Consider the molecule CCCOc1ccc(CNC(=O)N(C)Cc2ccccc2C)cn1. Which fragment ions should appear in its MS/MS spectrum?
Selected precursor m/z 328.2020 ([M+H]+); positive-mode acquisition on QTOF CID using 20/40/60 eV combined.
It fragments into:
Low abundance (≤ 5 %): m/z 78.034 / 106.029 / 108.045 / 109.052
Less abundant (5–30 %): m/z 105.045 / 105.070 / 136.112 / 193.097
Abundant (> 30 %): m/z 133.040 / 151.051 / 286.155 / 328.202
